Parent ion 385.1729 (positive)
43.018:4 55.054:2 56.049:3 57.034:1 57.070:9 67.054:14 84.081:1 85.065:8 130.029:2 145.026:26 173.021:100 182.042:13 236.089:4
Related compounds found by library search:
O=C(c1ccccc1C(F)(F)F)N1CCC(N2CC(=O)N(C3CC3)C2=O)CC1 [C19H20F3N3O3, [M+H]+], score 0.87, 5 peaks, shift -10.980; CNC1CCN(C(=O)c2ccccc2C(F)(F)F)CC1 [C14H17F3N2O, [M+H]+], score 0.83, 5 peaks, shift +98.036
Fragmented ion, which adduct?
[M+H]+
Best-fit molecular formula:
C19H23F3N2O3
Major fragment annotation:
173.021 C8H4F3O+, 145.026 C7H4F3+, 67.054 C5H7+
In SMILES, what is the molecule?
O=C(NC1CCN(C(=O)c2ccccc2C(F)(F)F)CC1)C1CCOCC1
MS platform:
Orbitrap ID-X
Energy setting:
NCE 60
